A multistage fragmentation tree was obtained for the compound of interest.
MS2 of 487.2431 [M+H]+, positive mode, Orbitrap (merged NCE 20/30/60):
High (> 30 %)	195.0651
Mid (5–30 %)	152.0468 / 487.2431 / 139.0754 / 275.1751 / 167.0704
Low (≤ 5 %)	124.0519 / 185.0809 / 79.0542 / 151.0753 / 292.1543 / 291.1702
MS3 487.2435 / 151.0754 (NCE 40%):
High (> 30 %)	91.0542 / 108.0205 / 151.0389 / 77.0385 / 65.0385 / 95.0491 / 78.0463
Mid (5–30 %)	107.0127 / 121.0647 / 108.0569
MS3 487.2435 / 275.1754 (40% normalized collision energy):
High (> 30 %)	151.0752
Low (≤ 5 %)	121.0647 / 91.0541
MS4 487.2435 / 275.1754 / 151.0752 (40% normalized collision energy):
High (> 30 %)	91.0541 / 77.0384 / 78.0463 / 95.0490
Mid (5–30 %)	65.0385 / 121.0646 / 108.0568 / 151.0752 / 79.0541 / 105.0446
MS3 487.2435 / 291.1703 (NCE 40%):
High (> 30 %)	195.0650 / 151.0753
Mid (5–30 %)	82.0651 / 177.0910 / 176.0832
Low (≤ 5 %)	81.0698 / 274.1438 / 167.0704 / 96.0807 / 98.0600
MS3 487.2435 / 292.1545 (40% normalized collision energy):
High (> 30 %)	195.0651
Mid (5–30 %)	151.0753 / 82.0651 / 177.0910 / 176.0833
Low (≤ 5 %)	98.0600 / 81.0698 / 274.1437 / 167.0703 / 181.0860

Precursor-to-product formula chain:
C26H35N2O7+, minus C17H24N2O5 gives C9H11O2+
C26H35N2O7+, minus C10H12O5 gives C16H23N2O2+, minus C7H12N2 gives C9H11O2+
C26H35N2O7+, minus C10H12O4 gives C16H23N2O3+
C26H35N2O7+, minus C10H13NO3 gives C16H22NO4+
Formula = C26H34N2O7
Name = N-[(3,5-DIMETHOXYPHENYL)METHYL]-4-METHYL-1-(3,4,5-TRIMETHOXYBENZOYL)PIPERIDINE-4-CARBOXAMIDE
Smiles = COc1cc(CNC(=O)C2(C)CCN(C(=O)c3cc(OC)c(OC)c(OC)c3)CC2)cc(OC)c1
